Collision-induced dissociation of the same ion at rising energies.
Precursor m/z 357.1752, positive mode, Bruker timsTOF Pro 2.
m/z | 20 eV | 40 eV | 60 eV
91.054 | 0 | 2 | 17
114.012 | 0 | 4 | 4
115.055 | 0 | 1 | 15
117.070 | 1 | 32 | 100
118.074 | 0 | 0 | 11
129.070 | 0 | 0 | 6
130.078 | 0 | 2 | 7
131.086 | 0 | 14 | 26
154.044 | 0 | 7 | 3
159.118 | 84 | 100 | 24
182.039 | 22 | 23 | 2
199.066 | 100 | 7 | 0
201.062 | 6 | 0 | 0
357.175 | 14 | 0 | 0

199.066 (C7H11N4OS+) rules the low-energy spectrum, and 117.070 (C9H9+) rules the high-energy one.
Ion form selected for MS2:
[M+H]+
Write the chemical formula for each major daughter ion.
199.066 C7H11N4OS+, 182.039 C7H8N3OS+, 159.118 C12H15+, 131.086 C10H11+, 117.070 C9H9+, 115.055 C9H7+, 91.054 C7H7+
Q: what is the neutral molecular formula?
C19H24N4OS
What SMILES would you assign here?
CC(NC(=O)CSc1nncn1C1CC1)c1ccc2c(c1)CCCC2
